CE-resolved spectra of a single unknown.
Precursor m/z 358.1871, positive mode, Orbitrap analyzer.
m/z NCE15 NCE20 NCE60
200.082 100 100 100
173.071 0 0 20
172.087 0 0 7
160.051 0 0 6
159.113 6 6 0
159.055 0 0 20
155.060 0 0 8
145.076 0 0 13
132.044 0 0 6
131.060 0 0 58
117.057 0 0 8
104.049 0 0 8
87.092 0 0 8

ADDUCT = [M+H]+
FORMULA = C18H23N5O3
SMILES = Cc1ccn(-c2ccccc2NC(=O)N2CCN(C(=O)C(C)O)CC2)n1
